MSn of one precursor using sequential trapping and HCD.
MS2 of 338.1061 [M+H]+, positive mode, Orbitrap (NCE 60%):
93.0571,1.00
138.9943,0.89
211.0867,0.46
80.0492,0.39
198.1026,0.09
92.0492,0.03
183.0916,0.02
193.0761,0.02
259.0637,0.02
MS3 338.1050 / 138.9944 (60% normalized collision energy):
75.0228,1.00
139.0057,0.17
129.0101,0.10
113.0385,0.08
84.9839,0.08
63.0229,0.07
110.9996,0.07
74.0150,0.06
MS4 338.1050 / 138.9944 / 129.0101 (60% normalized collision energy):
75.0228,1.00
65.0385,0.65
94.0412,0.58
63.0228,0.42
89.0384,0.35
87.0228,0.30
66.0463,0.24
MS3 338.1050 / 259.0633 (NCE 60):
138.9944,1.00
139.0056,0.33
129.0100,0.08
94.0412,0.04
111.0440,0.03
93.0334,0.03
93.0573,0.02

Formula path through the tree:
C19H17ClN3O+, minus C12H13N3 gives C7H4ClO+
C19H17ClN3O+, minus C5H5N gives C14H12ClN2O+
formula	C19H16ClN3O
smiles	c1cnccc1CNc1cccc(NC(=O)c2ccccc2Cl)c1
